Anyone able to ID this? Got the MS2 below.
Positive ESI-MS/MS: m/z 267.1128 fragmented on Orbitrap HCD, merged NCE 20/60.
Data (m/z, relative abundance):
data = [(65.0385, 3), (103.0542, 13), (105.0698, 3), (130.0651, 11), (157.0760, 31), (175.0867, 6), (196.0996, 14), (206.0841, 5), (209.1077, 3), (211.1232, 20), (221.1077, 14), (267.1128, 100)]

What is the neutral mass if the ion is [M+H]+? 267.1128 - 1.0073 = 266.1055 Da.
Neutral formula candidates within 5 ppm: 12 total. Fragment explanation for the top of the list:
C16H14N2O2 0.0 ppm, 100%
C7H16FN6O2P -0.4 ppm, 100%
C8H16ClFN6O -1.1 ppm, 41%
C11H15ClN6 +3.2 ppm, 55%
C13H15FN2O3 -4.3 ppm, 55%
Coverage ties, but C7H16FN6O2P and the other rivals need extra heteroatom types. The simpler C16H14N2O2 is right (0.0 ppm; RDBE 11).
Can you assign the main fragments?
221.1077 C15H13N2+, loss of CH2O2
209.1077 C14H13N2+, loss of C2H2O2
206.0841 C14H10N2+, loss of C2H5O2
157.0760 C10H9N2+, loss of C6H6O2
We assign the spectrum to Tyrphostin AG1433, formula C16H14N2O2, SMILES Cc1cc2ncc(-c3ccc(O)c(O)c3)nc2cc1C.
